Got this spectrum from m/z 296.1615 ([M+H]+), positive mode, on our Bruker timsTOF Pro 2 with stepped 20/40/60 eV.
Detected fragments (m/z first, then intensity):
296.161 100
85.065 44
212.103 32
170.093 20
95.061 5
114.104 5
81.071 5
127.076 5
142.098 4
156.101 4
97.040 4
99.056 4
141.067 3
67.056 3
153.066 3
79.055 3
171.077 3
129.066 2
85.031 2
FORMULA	C14H21N3O4
SMILES	C1CCOC(CC(=O)N2CC(OCc3nc(C)no3)C2)C1
